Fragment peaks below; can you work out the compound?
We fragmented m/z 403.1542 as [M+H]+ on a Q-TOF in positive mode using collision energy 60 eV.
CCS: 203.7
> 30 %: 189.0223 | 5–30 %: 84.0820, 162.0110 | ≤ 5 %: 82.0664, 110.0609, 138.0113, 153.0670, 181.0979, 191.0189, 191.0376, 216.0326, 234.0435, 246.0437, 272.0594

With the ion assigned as [M+H]+, the free molecule has mass 403.1542 - 1.0073 = 402.1469.
Within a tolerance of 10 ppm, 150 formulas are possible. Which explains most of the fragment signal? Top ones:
C18H22N6O3S -1.2 ppm, 100%
C12H23N10O2PS +1.4 ppm, 100%
C18H28ClN2O4P -1.5 ppm, 99%
C15H20F2N6O5 +1.5 ppm, 100%
C20H23ClN4O3 +2.6 ppm, 100%
C20H23ClN4O3 and C18H22N6O3S explain the fragments about equally well. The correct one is C20H23ClN4O3 (+2.6 ppm, RDBE 11).
Fragment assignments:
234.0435 C11H9ClN3O+, loss of C9H15NO2
216.0326 C11H7ClN3+, loss of C9H17NO3
191.0376 C10H8ClN2+, loss of C10H16N2O3
189.0223 C10H6ClN2+, loss of C10H18N2O3
84.0820 C5H10N+, loss of C15H14ClN3O3; tetrahydropyridinium (piperidine type)
Portions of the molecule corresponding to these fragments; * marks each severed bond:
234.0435 *NC(=O)c1ccnc(-c2ccc(Cl)cc2)n1
191.0376 *c1ccnc(-c2ccc(Cl)cc2)n1
189.0223 *c1ccnc(-c2ccc(Cl)cc2)n1
84.0820 *C1CCN(*)CC1
Structure: COCCC(=O)N1CCC(NC(=O)c2ccnc(-c3ccc(Cl)cc3)n2)CC1 (C20H23ClN4O3).
